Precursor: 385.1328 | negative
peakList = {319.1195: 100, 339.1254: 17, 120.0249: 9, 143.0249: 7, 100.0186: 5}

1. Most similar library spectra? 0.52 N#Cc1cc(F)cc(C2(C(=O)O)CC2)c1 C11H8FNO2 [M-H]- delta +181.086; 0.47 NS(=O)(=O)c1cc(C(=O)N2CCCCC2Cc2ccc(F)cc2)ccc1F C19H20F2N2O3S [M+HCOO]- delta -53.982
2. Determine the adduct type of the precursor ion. [M+HCOO]-
3. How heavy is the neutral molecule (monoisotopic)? 340.1336
4. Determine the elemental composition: C18H17FN4O2
5. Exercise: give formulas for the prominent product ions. 339.1254 C18H16FN4O2-; 319.1195 C18H15N4O2-; 120.0249 C7H3FN-; 100.0186 C7H2N-
6. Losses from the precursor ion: CH2O2 (formic acid from the adduct) to 339.1254
7. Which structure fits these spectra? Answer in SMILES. CN(CC(N)=O)C(=O)c1cccc(NCc2ccc(F)c(C#N)c2)c1
8. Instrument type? Bruker timsTOF Pro 2
9. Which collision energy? 20/40/60 eV combined
10. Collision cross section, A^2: 199.8
